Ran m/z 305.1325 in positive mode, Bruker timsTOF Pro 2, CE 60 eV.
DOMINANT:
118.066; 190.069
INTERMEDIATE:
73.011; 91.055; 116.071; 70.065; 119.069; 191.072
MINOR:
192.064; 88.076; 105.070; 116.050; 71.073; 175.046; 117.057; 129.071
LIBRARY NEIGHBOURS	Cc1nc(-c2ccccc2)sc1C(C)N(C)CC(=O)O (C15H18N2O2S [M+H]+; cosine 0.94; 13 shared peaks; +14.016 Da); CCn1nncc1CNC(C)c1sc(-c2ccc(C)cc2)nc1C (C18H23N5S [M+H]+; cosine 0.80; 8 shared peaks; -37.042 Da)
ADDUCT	[M+H]+
CANDIDATE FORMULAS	C16H20N2O2S (+2.2 ppm), C9H17FN8OS (+7.3 ppm), C8H19ClF2N6O2 (+8.6 ppm); 42 CHNOPSFCl formulas within 10 ppm
FORMULA	C16H20N2O2S
PRECURSOR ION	C16H21N2O2S+
FRAGMENTS	190.069 C11H12NS+, 116.071 C5H10NO2+, 91.055 C7H7+
SMILES	Cc1ccc(-c2nc(C)c(C(C)N(C)CC(=O)O)s2)cc1
NAME	2-[methyl({1-[4-methyl-2-(4-methylphenyl)-1,3-thiazol-5-yl]ethyl})amino]acetic acid
